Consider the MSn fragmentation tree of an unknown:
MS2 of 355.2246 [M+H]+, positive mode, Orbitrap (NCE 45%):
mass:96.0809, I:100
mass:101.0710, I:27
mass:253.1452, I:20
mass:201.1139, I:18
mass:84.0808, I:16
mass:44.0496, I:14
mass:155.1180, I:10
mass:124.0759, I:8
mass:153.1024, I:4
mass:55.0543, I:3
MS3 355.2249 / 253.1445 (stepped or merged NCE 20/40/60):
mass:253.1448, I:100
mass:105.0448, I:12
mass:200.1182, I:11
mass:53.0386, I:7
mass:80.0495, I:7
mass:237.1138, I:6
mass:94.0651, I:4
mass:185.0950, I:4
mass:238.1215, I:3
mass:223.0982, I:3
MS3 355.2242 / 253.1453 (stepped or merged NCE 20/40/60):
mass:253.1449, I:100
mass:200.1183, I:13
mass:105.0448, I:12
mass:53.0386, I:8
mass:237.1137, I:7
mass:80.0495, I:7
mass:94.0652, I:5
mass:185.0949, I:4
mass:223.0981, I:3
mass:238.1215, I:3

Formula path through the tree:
C19H27N6O+, minus C4H10N2O gives C15H17N4+
C19H27N6O+, minus C4H10N2O gives C15H17N4+
{"formula": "C19H26N6O", "smiles": "CCc1cc(NC2CCN(CC(=O)NC)CC2)nc(-c2ccncc2)n1"}
